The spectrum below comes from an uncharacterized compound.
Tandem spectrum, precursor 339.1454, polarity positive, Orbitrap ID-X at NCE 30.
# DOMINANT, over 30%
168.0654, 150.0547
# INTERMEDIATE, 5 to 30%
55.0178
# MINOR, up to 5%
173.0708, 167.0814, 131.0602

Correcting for [M+H]+, the parent compound comes out at 339.1454 - 1.0073 = 338.1381 Da.
Candidate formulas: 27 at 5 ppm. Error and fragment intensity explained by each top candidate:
C18H18N4O3 +0.7 ppm, 100%
C15H19FN4O4 -2.7 ppm, 100%
C13H19ClN8O +3.2 ppm, 100%
Tie-break: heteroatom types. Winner C18H18N4O3 (+0.7 ppm, RDBE 12); runner-up C15H19FN4O4 needs more element kinds.
Breaking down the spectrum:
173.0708 C10H9N2O+, loss of C8H10N2O2
150.0547 C8H8NO2+, loss of C10H11N3O
55.0178 C3H3O+, loss of C15H16N4O2
Fragmentation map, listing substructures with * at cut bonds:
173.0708 *CCc1nc(-c2ccccc2)no1
150.0547 *C(=O)c1c(C)cc(C)[nH]c1=O
Matched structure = EiM08-38895, C18H18N4O3, Cc1cc(C)c(C(=O)NCCc2nc(-c3ccccc3)no2)c(=O)[nH]1
